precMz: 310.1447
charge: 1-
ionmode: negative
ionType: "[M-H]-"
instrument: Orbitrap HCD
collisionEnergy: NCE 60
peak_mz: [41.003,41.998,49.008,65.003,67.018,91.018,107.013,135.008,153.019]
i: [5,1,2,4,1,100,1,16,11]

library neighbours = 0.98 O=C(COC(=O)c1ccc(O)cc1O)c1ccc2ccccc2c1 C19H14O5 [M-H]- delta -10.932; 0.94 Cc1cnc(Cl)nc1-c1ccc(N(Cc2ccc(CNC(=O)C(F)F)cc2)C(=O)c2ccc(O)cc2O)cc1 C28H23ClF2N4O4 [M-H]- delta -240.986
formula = C19H21NO3
fragments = 135.008 C7H3O3-; 91.018 C6H3O-; 65.003 C4HO-; 41.003 C2HO-
smiles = O=C(c1ccc(O)cc1O)N1CCCCC1Cc1ccccc1
